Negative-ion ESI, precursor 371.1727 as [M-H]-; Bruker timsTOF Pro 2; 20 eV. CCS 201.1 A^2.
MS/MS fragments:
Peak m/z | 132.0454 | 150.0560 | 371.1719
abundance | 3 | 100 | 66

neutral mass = 372.1798
formula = C19H24N4O4
smiles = Cc1ccc(C(=O)NCCC(=O)N2CCC(c3nc(C)no3)CC2)c(O)c1
